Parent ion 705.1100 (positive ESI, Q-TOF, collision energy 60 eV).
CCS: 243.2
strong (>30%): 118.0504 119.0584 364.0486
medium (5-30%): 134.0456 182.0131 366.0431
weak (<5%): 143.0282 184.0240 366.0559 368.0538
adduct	[2M+Na]+
formula	C14H16ClN3O3S
groups	aniline nitrogen; sulfonamide; benzene ring; imidazole; aryl chloride
smiles	c1c(S(=O)(=O)N2CC(C)Oc3c(Cl)cccc32)nc(C)n1C
name	8-chloro-4-[(1,2-dimethyl-1H-imidazol-4-yl)sulfonyl]-2-methyl-3,4-dihydro-2H-1,4-benzoxazine
